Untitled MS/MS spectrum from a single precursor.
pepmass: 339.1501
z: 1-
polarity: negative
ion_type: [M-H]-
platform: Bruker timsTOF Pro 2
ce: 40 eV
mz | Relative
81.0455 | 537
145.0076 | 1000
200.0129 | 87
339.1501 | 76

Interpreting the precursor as [M-H]- gives M = 339.1501 + 1.0073, i.e. 340.1574 Da.
Mass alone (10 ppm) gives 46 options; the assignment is C15H24N4O3S, error +1.4 ppm, RDBE 6.
Taking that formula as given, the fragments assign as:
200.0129 C6H6N3O3S-, loss of C9H17N
145.0076 C4H5N2O2S-, loss of C11H18N2O
81.0455 C4H5N2-, loss of C11H18N2O3S
Fragment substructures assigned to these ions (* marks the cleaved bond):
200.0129 *C(=O)CNS(=O)(=O)c1cnn(C)c1
145.0076 *S(=O)(=O)c1cnn(C)c1
81.0455 *c1cnn(C)c1
Everything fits Cn1cc(S(=O)(=O)NCC(=O)N2CC(C)(C)C3CCCC32)cn1, a C15H24N4O3S molecule.
